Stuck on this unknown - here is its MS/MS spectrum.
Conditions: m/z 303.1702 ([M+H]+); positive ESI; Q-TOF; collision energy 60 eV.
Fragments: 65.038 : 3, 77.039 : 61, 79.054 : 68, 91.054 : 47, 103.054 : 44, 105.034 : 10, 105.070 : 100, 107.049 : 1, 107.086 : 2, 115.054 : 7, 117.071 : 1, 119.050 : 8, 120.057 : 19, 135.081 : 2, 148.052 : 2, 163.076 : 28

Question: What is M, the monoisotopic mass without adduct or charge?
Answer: 302.1630
Question: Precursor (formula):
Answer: C17H23N2O3+
Question: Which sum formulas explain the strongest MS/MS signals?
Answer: 163.076 C10H11O2+; 120.057 C8H8O+; 105.070 C8H9+; 105.034 C7H5O+; 103.054 C8H7+; 91.054 C7H7+; 79.054 C6H7+; 77.039 C6H5+
Question: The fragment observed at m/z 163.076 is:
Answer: C10H11O2+
Question: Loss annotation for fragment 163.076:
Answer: C7H12N2O
Question: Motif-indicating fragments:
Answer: 105.034 = benzoyl, 77.039 = phenyl
Question: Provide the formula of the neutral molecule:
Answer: C17H22N2O3
Question: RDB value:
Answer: 8
Question: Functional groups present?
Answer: amide; lactam; methoxy; benzene ring; pyrrolidine
Question: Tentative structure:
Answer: COc1c(C)cc(C(=O)N2C3CCC2CC(=O)NC3)cc1C
Question: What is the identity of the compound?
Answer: 9-(4-methoxy-3,5-dimethylbenzoyl)-3,9-diazabicyclo[4.2.1]nonan-4-one
